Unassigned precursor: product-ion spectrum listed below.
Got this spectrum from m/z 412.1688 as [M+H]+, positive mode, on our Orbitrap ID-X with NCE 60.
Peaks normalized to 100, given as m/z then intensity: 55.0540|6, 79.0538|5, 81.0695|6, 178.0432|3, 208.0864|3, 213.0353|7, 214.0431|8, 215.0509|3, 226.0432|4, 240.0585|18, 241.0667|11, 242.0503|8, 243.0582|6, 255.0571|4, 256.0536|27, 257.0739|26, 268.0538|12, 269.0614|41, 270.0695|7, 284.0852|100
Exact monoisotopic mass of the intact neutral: 411.1617
Molecular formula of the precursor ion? C22H26N3O3S+
Formula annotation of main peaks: 284.0852 C15H14N3OS+; 270.0695 C14H12N3OS+; 268.0538 C14H10N3OS+; 257.0739 C14H13N2OS+; 256.0536 C13H10N3OS+; 242.0503 C13H10N2OS+; 240.0585 C13H10N3S+; 214.0431 C11H8N3S+
m/z 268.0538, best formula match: C14H10N3OS+
Lost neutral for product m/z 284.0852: C7H12O2
What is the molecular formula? C22H25N3O3S
Compute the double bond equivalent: 12
Anyone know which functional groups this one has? methoxy; benzene ring; thiophene; pyrimidine
Q: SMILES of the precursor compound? O1CCN(c2ncnc3scc(-c4ccc(OC)cc4)c23)CC2(CCOCC2)C1
